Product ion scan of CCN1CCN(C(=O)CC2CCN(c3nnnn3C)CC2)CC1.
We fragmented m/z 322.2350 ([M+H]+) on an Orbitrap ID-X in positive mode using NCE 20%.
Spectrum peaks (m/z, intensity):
82.0649 <13>[C5H8N+] 86.0962 <6>[C5H12N+] 113.1071 <14>[C6H13N2+] 115.1228 <11>[C6H15N2+] 122.0598 <6>[C7H8NO+] 126.0911 <13>[C7H12NO+] 138.1023 <21> 141.1020 <8>[C7H13N2O+] 157.1332 <6>[C8H17N2O+] 180.1129 <27> 182.1286 <13> 236.1755 <67>[C13H22N3O+] 238.1911 <18>[C13H24N3O+] 292.2130 <11> 294.2286 <36> 322.2345 <100>[C15H28N7O+]
